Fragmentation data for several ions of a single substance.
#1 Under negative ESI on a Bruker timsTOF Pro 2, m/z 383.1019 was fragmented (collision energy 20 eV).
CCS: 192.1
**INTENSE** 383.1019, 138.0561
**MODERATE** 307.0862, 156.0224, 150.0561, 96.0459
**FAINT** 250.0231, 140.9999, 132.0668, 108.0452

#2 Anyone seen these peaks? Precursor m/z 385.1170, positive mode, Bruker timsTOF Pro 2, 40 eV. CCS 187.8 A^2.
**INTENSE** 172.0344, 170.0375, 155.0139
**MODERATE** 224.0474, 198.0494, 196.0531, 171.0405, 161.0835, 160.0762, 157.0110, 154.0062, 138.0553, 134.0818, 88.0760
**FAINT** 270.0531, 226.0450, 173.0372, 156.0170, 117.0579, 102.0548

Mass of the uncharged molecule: 384.1092 from 383.1019 as [M-H]-, 384.1097 from 385.1170 as [M+H]+.
Composition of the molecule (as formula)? C17H21ClN2O6. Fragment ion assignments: from the [M-H]- precursor, 307.0862 C15H16ClN2O3-, 156.0224 C7H7ClNO-, 150.0561 C8H8NO2-, 138.0561 C7H8NO2-, 96.0459 C5H6NO-. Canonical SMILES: COCC(C)(NC(=O)C1CC(=O)N(c2cc(Cl)ccc2OC)C1)C(=O)O.
